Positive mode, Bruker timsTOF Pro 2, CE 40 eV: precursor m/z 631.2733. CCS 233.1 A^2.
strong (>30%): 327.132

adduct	[2M+Na]+
neutral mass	304.1423
formula	C16H20N2O4
fragments	327.132 C16H20N2NaO4+
